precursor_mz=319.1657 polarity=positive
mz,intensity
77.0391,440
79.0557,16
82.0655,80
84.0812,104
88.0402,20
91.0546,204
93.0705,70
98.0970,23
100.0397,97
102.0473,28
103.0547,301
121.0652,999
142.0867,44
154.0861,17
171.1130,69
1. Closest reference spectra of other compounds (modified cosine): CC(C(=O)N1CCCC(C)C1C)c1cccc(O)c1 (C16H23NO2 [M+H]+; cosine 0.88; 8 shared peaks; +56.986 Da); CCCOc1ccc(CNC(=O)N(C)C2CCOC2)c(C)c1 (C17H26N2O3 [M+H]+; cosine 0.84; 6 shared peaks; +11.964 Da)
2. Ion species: [M+H]+
3. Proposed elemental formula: C17H22N2O4
4. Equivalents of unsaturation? 8
5. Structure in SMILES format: Cc1ccc(CC(=O)N2CCC(CN3CCOC3=O)C2)cc1O
6. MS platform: Bruker timsTOF Pro 2
7. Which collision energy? 60 eV
8. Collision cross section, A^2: 175.3
